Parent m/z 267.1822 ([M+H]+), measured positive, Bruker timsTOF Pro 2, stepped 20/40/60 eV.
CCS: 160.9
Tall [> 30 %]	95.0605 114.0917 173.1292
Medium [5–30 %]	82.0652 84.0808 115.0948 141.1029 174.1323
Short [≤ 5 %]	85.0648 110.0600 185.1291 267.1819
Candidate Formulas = C13H22N4O2 (+2.4 ppm), C12H27ClN2O2 (-4.4 ppm), C8H23ClN8 (+5.6 ppm); 6 CHNOPSFCl formulas within 10 ppm
Formula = C13H22N4O2
Smiles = CNC(=O)C1(COC)CCCN1Cc1nc(C)c[nH]1
Name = 2-(methoxymethyl)-N-methyl-1-[(4-methyl-1H-imidazol-2-yl)methyl]pyrrolidine-2-carboxamide
